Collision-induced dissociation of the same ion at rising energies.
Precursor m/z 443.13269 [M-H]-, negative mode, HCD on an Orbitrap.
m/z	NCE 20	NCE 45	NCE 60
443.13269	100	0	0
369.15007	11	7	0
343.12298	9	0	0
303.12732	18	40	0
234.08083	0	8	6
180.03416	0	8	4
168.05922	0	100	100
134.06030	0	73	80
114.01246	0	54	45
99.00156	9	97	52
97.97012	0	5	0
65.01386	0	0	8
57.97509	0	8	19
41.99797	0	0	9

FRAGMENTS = 303.12732 C15H19N4OS-; 114.01246 C3H4N3S-; 99.00156 C3H3N2S-; 57.97509 CNS-
FORMULA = C20H24N6O2S2
SMILES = Cc1cccc(C(=O)NC(c2nnc(SCC(=O)Nc3nccs3)n2C)C(C)C)c1
